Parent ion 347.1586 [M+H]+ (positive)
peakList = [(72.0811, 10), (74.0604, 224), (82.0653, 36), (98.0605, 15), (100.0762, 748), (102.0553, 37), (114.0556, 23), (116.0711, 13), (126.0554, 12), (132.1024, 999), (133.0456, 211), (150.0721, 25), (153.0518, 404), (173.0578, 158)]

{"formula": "C16H21F3N2O3", "fragments": "173.0578 C9H8F3+; 132.1024 C6H14NO2+; 102.0553 C4H8NO2+; 100.0762 C5H10NO+; 82.0653 C5H8N+; 74.0604 C3H8NO+", "rdbe": "6", "smiles": "CC(NC(=O)N1CCOC(COC)C1)c1ccccc1C(F)(F)F", "instrument": "Bruker timsTOF Pro 2", "collision_energy": "40 eV", "ccs": "172.1"}
